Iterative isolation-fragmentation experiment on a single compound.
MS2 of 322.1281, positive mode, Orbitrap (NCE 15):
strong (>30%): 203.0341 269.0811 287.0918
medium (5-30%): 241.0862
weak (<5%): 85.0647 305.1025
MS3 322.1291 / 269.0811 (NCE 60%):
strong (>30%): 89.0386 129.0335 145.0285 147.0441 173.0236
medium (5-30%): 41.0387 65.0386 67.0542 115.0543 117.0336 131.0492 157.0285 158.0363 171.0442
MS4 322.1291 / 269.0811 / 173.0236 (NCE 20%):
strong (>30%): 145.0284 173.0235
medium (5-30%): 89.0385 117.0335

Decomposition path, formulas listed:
C16H20NO6+, minus H7NO2 gives C16H13O4+, minus C6H8O gives C10H5O3+
Adduct: [M+NH4]+
Formula: C16H16O6
Np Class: Shikimates and Phenylpropanoids > Coumarins > Furocoumarins
Smiles: CC(C)(O)C(O)COc1c2occc2cc2ccc(=O)oc12
Name: Heraclenol
Reported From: Skimmia laureola, Rhadinothamnus rudis, among others
